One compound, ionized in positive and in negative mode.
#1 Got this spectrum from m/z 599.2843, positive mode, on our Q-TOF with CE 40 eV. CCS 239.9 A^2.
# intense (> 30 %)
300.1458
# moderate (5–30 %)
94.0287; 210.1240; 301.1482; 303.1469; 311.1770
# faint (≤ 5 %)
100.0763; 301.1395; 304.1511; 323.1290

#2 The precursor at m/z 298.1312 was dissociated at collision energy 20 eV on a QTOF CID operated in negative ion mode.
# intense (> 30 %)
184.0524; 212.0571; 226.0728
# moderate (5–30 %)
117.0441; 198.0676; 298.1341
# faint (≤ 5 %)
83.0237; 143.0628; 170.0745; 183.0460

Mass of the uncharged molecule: 299.1385 from 599.2843 as [2M+H]+; 299.1385 from 298.1312 as [M-H]-.
Formula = C15H17N5O2
Fragments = from the [M-H]- precursor, 226.0728 C11H8N5O-; 212.0571 C10H6N5O-
Smiles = c1(-n2nnc3c(=O)n(CC(O)C(C)C)cnc32)ccccc1
